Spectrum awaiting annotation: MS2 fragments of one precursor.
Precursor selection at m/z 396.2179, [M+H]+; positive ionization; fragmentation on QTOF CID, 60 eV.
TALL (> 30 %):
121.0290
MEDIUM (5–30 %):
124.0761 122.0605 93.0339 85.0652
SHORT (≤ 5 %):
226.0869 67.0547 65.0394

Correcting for [M+H]+, the parent compound comes out at 396.2179 - 1.0073 = 395.2106 Da.
10 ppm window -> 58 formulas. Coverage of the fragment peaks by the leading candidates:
C21H30FNO5 -0.4 ppm, 96%
C17H29N7O2S +0.7 ppm, 96%
C24H29NO4 +2.4 ppm, 98%
C19H30ClN5O2 +4.6 ppm, 96%
C18H30N5O3P +5.1 ppm, 98%
Equal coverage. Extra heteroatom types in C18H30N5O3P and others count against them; C24H29NO4 stands (+2.4 ppm, RDBE 11).
Breaking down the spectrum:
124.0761 C7H10NO+, loss of C17H20O3
122.0605 C7H8NO+, loss of C17H22O3
121.0290 C7H5O2+, loss of C17H25NO2
93.0339 C6H5O+, loss of C18H25NO3
85.0652 C5H9O+, loss of C19H21NO3
Interpreted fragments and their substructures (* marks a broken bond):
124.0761 *N(*)c1ccc(OC)cc1
122.0605 *N(*)c1ccc(OC)cc1
121.0290 *Oc1ccc(C(*)=O)cc1
85.0652 *CC1CCCO1
Assigned: N-(1-cyclopropylethyl)-N-(4-methoxyphenyl)-4-[(oxolan-2-yl)methoxy]benzamide / C24H29NO4 / COc1ccc(N(C(=O)c2ccc(OCC3CCCO3)cc2)C(C)C2CC2)cc1
